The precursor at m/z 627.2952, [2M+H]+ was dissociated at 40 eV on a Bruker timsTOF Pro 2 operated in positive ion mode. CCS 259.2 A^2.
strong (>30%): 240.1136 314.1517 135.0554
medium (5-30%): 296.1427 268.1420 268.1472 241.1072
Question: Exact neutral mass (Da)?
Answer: 313.1426
Question: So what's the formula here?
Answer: C17H19N3O3
Question: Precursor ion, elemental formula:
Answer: C34H39N6O6+
Question: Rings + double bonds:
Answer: 10
Question: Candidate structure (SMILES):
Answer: CC(Cc1ccc(NC(=O)c2cnn(C3CC3)c2)cc1)C(=O)O
